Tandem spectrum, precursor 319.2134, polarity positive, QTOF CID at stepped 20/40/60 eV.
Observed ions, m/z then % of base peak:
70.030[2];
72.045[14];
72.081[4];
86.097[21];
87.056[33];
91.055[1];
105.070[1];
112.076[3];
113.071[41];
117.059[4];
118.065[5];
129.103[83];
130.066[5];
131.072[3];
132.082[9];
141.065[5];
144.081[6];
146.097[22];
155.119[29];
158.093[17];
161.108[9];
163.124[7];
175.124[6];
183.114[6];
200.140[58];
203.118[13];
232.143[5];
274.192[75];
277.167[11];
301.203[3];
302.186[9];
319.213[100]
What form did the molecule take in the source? [M+H]+. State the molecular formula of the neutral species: C17H26N4O2. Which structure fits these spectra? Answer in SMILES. CC(C)N(CC(N)=O)CC(=O)NCCN1CCc2ccccc21.
